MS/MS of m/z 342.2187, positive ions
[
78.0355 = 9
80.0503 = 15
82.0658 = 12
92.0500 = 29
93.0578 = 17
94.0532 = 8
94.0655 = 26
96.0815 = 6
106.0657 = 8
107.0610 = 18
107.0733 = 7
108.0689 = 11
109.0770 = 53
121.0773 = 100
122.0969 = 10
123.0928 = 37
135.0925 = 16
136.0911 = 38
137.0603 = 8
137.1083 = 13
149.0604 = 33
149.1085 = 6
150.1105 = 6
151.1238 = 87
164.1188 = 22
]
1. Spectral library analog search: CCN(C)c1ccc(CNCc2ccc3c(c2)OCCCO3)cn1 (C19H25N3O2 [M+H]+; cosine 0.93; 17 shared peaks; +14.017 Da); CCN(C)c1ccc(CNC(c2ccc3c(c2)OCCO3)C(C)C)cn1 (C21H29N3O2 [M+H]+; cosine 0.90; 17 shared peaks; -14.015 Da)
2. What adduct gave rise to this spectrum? [M+H]+
3. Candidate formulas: C13H27N9S (+1.2 ppm), C19H32ClNO2 (-2.1 ppm), C20H27N3O2 (+3.2 ppm), C15H28ClN7 (+5.7 ppm), C17H31N3O2S (-6.7 ppm); 27 CHNOPSFCl formulas within 10 ppm
4. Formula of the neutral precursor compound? C20H27N3O2
5. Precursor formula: C20H28N3O2+
6. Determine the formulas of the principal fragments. 151.1238 C9H15N2+, 149.0604 C9H9O2+, 136.0911 C9H12O+, 123.0928 C7H11N2+, 121.0773 C7H9N2+, 109.0770 C6H9N2+, 94.0655 C6H8N+, 92.0500 C6H6N+
7. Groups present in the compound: secondary amine, benzene ring, pyridine
8. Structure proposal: CCC(NCc1ccc(N(C)CC)nc1)c1ccc2c(c1)OCCO2
9. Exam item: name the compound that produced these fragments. 5-({[1-(2,3-dihydro-1,4-benzodioxin-6-yl)propyl]amino}methyl)-N-ethyl-N-methylpyridin-2-amine
10. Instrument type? Bruker timsTOF Pro 2
11. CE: 60 eV
